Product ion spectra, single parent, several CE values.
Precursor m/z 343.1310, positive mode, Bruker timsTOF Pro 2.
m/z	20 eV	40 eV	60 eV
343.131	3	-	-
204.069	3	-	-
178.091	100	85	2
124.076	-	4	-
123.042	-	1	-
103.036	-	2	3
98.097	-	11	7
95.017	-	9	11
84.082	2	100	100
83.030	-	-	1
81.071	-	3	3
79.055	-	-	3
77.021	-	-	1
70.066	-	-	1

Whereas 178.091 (C7H16NO2S+) is the most intense fragment under gentle conditions, 84.082 (C5H10N+) prevails under harsh ones.
adduct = [M+H]+
formula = C13H21F3N2O3S
smiles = CS(=O)(=O)CC1CCCCN1C(=O)NC1CC(C(F)(F)F)C1
name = 2-(methanesulfonylmethyl)-N-[3-(trifluoromethyl)cyclobutyl]piperidine-1-carboxamide
